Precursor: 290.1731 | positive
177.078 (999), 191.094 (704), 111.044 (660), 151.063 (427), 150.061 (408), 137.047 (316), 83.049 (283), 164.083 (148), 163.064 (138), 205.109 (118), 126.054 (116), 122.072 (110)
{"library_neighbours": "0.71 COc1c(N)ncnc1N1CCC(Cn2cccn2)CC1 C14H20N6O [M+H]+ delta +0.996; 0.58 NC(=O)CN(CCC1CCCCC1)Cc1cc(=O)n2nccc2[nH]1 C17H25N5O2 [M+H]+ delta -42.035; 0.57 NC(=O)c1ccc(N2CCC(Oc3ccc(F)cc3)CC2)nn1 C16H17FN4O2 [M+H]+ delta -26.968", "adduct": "[M+H]+", "formula": "C13H19N7O", "groups": "methoxy, piperidine, pyrimidine", "smiles": "COc1c(N)ncnc1N1CCC(Cn2cnnc2)CC1", "instrument": "Bruker timsTOF Pro 2", "collision_energy": "60 eV", "ccs": "160.3"}
